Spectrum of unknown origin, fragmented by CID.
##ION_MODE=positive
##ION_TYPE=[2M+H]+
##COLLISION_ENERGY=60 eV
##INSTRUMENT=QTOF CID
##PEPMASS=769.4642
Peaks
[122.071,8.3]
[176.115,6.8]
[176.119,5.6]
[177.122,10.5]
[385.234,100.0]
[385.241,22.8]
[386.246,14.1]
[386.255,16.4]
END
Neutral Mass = 384.2274
Precursor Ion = C40H57N12O4+
Fragments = 385.234 C20H29N6O2+, 176.119 C10H14N3+, 122.071 C6H8N3+
Formula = C20H28N6O2
Rdbe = 10
Groups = amide; urea; piperidine; pyrimidine
Smiles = Cc1ccnc(N2CCC(N3C(=O)NC4CN(C(=O)C5CC5)CCC43)CC2)n1
